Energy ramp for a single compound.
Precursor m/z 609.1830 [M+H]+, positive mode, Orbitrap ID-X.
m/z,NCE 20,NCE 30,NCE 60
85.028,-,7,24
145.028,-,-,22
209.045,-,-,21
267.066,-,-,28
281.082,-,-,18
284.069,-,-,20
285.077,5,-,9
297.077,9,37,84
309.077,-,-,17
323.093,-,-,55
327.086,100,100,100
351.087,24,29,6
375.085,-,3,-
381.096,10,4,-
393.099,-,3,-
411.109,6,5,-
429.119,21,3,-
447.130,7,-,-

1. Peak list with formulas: 429.119 C22H21O9+, 351.087 C20H15O6+, 327.086 C18H15O6+, 323.093 C19H15O5+, 309.077 C18H13O5+, 297.077 C17H13O5+, 284.069 C16H12O5+, 281.082 C17H13O4+
2. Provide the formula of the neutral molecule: C28H32O15
3. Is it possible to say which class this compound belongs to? Flavonoid glycosides
4. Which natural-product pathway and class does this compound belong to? Shikimates and Phenylpropanoids > Flavonoids
5. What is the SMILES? COc1cc2oc(-c3ccc(O)cc3)cc(=O)c2c(O)c1C1OC(CO)C(O)C(O)C1OC1OC(CO)C(O)C(O)C1O
6. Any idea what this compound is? Spinosin
